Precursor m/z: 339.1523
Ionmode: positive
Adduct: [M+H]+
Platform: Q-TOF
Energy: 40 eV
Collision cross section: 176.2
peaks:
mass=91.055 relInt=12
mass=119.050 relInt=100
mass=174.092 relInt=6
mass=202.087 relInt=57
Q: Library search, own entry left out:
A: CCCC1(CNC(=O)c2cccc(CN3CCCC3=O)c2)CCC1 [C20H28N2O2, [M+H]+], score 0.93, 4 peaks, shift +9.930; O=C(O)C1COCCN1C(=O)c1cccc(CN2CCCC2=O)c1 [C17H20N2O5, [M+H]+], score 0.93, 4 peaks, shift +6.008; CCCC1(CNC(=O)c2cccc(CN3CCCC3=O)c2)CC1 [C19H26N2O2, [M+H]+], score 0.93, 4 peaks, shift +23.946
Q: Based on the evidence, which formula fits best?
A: C17H20F2N2O3
Q: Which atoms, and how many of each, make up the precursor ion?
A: C17H21F2N2O3+
Q: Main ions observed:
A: 91.055 C7H7+
Q: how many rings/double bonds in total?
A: 8
Q: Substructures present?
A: amide, lactam, benzene ring, pyrrolidine
Q: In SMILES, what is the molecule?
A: O=C1CCCN1Cc1cccc(C(=O)N2CCC(OC(F)F)C2)c1
